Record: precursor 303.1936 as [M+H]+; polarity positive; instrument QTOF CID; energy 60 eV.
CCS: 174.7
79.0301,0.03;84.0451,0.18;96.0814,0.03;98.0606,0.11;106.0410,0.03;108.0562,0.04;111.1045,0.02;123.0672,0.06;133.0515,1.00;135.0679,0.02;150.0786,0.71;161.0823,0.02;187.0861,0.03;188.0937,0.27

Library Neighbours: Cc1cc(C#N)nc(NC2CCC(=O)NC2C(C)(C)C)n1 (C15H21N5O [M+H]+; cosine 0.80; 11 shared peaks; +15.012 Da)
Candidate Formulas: C7H24ClFN10 (+1.7 ppm), C15H22N6O (+2.7 ppm), C13H27N4O2P (-2.8 ppm), C17H28F2S (-5.5 ppm); 17 CHNOPSFCl formulas within 10 ppm
Formula: C15H22N6O
Fragments: 188.0937 C9H10N5+; 150.0786 C6H8N5+; 133.0515 C6H5N4+; 98.0606 C5H8NO+; 96.0814 C6H10N+; 84.0451 C4H6NO+
Smiles: Cn1ncc2c(NC3CCC(=O)NC3C(C)(C)C)ncnc21
Name: (5R,6S)-6-tert-butyl-5-({1-methyl-1H-pyrazolo[3,4-d]pyrimidin-4-yl}amino)piperidin-2-one
